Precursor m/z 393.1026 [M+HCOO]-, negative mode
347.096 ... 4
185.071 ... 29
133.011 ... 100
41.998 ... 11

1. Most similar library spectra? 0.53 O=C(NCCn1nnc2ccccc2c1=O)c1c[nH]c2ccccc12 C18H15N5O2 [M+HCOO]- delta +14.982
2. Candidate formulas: C19H16N4OS (-0.2 ppm), C19H22ClO2P (-0.6 ppm), C11H20N6O3S2 (+1.6 ppm), C15H19ClF2N2O3 (-2.4 ppm); 49 CHNOPSFCl formulas within 5 ppm
3. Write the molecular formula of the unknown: C19H16N4OS
4. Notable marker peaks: 41.998 = cyanate
5. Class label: Indoles
6. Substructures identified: amide, benzene ring, indole
7. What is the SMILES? O=C(NCCc1c[nH]c2ccccc12)c1snnc1-c1ccccc1
8. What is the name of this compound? EiM08-12314
9. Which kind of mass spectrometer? Orbitrap ID-X
10. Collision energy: NCE 20
